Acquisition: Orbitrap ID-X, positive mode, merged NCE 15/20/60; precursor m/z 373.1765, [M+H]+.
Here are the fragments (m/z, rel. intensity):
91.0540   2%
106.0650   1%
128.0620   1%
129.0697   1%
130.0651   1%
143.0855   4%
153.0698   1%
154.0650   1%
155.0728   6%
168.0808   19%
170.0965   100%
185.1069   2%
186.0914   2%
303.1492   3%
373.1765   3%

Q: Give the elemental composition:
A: C21H20N6O
Q: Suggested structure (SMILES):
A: O=C(NC1CCCc2c1[nH]c1ccccc21)C(c1ccccc1)n1cnnn1
